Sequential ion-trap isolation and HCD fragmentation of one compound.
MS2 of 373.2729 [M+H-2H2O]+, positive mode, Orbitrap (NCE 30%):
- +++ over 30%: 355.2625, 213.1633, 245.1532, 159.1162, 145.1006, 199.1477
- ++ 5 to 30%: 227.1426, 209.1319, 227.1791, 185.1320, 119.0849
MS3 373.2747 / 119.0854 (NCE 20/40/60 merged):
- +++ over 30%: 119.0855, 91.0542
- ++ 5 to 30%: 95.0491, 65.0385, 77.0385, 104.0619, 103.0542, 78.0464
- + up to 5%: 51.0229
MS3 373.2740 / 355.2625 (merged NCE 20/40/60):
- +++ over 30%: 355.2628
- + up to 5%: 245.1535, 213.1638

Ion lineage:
C24H37O3+, minus C15H26O3 gives C9H11+
C24H37O3+, minus H2O gives C24H35O2+
Assigned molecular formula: C24H40O5
Identify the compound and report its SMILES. CC(CCC(=O)O)C1CCC2C3C(O)CC4CC(O)CCC4(C)C3CC(O)C12C
